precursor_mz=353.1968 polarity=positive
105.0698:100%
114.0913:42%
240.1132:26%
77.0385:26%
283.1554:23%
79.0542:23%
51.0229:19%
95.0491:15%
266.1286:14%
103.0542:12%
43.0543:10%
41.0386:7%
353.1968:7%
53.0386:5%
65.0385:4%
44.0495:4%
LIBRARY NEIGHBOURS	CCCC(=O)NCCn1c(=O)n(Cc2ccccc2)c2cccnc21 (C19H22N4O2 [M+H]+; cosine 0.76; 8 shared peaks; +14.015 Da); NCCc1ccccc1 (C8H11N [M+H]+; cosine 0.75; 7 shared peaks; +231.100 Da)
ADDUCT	[M+H]+
CANDIDATE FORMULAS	C16H29FO7 (-0.6 ppm), C20H24N4O2 (-1.1 ppm), C15H25ClN8 (+1.3 ppm), C12H26ClFN8O (-2.0 ppm), C17H30F2O3S (+3.3 ppm); 20 CHNOPSFCl formulas within 5 ppm
FORMULA	C20H24N4O2
NAME	2-METHYL-N-(2-{1-[(3-METHYLPHENYL)METHYL]-2-OXO-1H,2H,3H-IMIDAZO[4,5-B]PYRIDIN-3-YL}ETHYL)PROPANAMIDE
SMILES	c1ccc(C)cc1Cn1c(=O)n(CCNC(=O)C(C)C)c2ncccc21
INSTRUMENT	Orbitrap ID-X, MSn scans merged into one pseudo-MS2
COLLISION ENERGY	NCE 20/30/40/60 merged
